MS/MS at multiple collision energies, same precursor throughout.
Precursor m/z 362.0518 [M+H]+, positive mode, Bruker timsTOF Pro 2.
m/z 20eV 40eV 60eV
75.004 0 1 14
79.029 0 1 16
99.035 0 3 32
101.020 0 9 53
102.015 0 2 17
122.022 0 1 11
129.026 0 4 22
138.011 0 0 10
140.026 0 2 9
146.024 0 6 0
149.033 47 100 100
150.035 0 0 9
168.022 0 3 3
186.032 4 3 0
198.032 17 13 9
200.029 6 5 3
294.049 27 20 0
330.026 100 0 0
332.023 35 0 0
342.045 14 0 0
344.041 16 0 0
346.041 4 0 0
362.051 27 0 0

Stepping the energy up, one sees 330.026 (C13H8ClF3N3O2+) lose its lead to 149.033 (C5H4F3N2+).
Question: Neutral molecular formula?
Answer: C14H11ClF3N3O3
Question: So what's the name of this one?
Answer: methyl 4-chloro-3-{2-[3-(trifluoromethyl)-1H-pyrazol-1-yl]acetamido}benzoate
Question: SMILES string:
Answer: COC(=O)c1ccc(Cl)c(NC(=O)Cn2ccc(C(F)(F)F)n2)c1
